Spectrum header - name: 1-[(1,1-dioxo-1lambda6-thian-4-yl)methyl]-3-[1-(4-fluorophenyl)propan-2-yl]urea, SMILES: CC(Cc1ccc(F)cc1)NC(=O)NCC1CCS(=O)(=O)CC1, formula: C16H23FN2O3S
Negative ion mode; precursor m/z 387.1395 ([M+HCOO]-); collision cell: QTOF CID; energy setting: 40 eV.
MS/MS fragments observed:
TALL: m/z 162.060 [C6H12NO2S-] 205.065 [C7H13N2O3S-]
MEDIUM: m/z 63.963 [O2S-]
SHORT: m/z 109.048 [C7H6F-] 145.032 [C6H9O2S-] 188.038 [C7H10NO3S-]
Collision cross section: 190.9
